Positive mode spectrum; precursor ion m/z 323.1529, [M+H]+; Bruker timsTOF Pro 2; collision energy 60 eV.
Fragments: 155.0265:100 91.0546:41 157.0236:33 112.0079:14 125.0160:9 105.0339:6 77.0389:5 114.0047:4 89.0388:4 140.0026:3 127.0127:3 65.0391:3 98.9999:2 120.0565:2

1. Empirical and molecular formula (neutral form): C17H23ClN2O2
2. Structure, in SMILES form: COc1ccc(CN2CCC(N3CCCC3=O)CC2)c(Cl)c1
